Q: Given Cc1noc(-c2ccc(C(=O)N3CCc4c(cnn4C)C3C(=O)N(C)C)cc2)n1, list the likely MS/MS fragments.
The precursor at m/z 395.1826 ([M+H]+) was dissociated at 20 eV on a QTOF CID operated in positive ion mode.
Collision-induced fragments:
187.0505|11%,322.1306|100%,350.1243|11%,395.1836|10%
CCS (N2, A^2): 206.7
